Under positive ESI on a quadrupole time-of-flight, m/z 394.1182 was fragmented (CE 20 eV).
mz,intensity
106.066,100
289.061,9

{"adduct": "[M+H]+", "candidate_formulas": "C15H27Cl2F2NO2S (+0.4 ppm), C12H15F4N9S (+0.5 ppm), C19H16ClN7O (+1.1 ppm), C12H19N5O10 (-5.8 ppm), C15H18F3N3O6 (-9.8 ppm); 149 CHNOPSFCl formulas within 10 ppm", "formula": "C19H16ClN7O", "fragments": "289.061 C12H10ClN6O+, 106.066 C7H8N+", "smiles": "O=C(Nc1ccn(CCc2ccncc2)n1)c1cnn(-c2cccc(Cl)c2)n1"}
